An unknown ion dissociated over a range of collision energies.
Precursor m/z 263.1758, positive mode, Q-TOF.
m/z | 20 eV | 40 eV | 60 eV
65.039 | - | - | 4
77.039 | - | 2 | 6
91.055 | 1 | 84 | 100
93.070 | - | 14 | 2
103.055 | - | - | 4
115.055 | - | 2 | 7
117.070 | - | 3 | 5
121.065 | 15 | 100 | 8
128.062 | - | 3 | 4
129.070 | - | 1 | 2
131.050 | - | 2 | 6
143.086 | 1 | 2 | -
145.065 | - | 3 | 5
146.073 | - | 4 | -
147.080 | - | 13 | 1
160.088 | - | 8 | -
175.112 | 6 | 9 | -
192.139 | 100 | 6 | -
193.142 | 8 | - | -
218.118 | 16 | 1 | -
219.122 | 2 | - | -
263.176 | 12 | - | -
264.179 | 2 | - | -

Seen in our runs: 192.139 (C12H18NO+) tops the low-energy scan, 91.055 (C7H7+) tops the high-energy scan.
Question: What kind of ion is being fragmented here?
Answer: [M+H]+
Question: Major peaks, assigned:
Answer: 218.118 C13H16NO2+; 192.139 C12H18NO+; 147.080 C10H11O+; 121.065 C8H9O+; 93.070 C7H9+; 91.055 C7H7+
Question: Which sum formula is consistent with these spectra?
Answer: C15H22N2O2
Question: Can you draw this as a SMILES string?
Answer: C(C)NC(=O)N1CCCC1Cc1ccccc1OC
Question: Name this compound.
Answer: N-ethyl-2-[(2-methoxyphenyl)methyl]pyrrolidine-1-carboxamide
